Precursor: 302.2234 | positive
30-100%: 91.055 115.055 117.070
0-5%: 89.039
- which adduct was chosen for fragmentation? [M+H]+
- Possible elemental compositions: C15H28FN3O2 (-1.4 ppm), C18H27N3O (+2.4 ppm), C15H31N3OS (-8.8 ppm); 8 CHNOPSFCl formulas within 10 ppm
- What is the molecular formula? C18H27N3O
- Fragment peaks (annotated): 117.070 C9H9+, 115.055 C9H7+, 91.055 C7H7+
- Functional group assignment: amide; tertiary amine; benzene ring; piperazine
- SMILES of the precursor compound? CC(CNC(=O)C1(c2ccccc2)CC1)N1CCN(C)CC1
- Exam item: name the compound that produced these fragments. N-[2-(4-methylpiperazin-1-yl)propyl]-1-phenylcyclopropane-1-carboxamide
- MS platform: Bruker timsTOF Pro 2
- CE: 60 eV
- CCS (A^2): 176.3
